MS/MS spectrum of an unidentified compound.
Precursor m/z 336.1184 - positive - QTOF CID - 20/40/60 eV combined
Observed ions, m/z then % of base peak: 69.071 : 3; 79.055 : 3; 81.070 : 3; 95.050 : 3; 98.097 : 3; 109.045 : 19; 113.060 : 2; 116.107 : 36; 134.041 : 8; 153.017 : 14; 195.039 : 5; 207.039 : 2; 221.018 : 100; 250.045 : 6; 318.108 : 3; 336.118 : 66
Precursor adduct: [M+H]+
Elemental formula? C16H18FN3O2S
Give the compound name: N-[5-(2-fluorophenyl)-1,3-thiazol-2-yl]-3-(2-hydroxypropan-2-yl)azetidine-1-carboxamide
In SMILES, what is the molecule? CC(C)(O)C1CN(C(=O)Nc2ncc(-c3ccccc3F)s2)C1
